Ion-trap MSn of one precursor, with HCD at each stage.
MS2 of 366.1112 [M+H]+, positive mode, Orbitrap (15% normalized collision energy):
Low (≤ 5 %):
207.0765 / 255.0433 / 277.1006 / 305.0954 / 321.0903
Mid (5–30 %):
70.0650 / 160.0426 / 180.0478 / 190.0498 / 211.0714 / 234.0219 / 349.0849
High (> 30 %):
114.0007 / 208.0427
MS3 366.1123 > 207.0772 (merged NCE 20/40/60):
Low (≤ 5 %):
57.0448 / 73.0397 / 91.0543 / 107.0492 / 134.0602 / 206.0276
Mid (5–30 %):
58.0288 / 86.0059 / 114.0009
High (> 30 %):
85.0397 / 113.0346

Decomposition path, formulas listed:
C16H20N3O5S+ -(C6H9NO2S)-> C10H11N2O3+
Candidate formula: C16H19N3O5S. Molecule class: Lactams / Beta lactams. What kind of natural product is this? Amino acids and Peptides / β-lactams / Penicillins. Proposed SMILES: CC1(C)SC2C(NC(=O)C(N)c3ccc(O)cc3)C(=O)N2C1C(=O)O. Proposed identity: amoxicillin. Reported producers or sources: Podophyllum peltatum, Arundo donax.
